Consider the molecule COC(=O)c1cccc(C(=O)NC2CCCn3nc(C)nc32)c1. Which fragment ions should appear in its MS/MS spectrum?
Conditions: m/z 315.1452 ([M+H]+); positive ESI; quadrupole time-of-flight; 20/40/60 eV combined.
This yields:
m/z, abundance
75.023, 10
103.018, 14
120.021, 11
135.044, 40
136.087, 95
163.039, 64
315.146, 100
CCS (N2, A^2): 179.4
